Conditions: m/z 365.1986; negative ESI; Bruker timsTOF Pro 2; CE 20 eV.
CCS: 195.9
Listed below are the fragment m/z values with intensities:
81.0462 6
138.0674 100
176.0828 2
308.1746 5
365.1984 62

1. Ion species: [M-H]-
2. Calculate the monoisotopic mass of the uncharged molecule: 366.2056
3. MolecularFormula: C21H26N4O2
4. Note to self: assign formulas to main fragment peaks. 138.0674 C6H8N3O-, 81.0462 C4H5N2-
5. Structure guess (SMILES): Cc1cc(C(=O)N(C)C2CN(C(=O)CC3CC3Cc3ccccc3)C2)[nH]n1
6. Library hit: rac-N-(1-{2-[(1R,2R)-2-benzylcyclopropyl]acetyl}azetidin-3-yl)-N,3-dimethyl-1H-pyrazole-5-carboxamide
